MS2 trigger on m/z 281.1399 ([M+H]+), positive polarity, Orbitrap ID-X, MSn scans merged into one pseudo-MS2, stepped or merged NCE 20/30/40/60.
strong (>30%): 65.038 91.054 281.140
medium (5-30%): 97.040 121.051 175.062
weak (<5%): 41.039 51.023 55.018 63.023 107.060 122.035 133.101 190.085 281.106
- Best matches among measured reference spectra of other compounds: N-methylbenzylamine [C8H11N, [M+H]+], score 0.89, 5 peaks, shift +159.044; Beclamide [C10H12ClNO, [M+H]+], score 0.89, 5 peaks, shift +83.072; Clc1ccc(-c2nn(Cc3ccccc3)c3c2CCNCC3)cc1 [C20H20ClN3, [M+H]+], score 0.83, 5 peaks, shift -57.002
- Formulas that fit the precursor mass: C8H18ClFN8 (-0.3 ppm), C16H16N4O (+0.8 ppm), C8H17F5N4O (+1.3 ppm); 8 CHNOPSFCl formulas within 5 ppm
- MolecularFormula: C16H16N4O
- The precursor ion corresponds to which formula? C16H17N4O+
- Fragment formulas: 175.062 C8H7N4O+; 133.101 C10H13+; 121.051 C5H5N4+; 91.054 C7H7+
- How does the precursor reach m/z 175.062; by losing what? C8H10
- Any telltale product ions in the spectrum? 91.054 = benzyl/tropylium
- Groups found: benzene ring, pyrimidine
- Identify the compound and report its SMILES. CCC(Cc1ccccc1)c1nc(-c2ncccn2)no1
